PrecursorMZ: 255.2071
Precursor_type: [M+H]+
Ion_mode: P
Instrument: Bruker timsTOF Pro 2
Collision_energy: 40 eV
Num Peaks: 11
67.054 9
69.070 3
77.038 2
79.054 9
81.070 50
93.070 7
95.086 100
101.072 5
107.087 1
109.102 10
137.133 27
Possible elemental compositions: C14H26N2O2 (+1.6 ppm), C7H23FN8O (+7.6 ppm). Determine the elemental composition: C14H26N2O2. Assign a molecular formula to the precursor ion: C14H27N2O2+. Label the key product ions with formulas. 137.133 C10H17+; 95.086 C7H11+; 81.070 C6H9+. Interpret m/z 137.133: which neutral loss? C4H10N2O2. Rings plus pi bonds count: 3. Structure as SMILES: CC1CC(C)(C)CC(CO)(NC(=O)NC2CC2)C1. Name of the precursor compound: 3-cyclopropyl-1-[1-(hydroxymethyl)-3,3,5-trimethylcyclohexyl]urea.
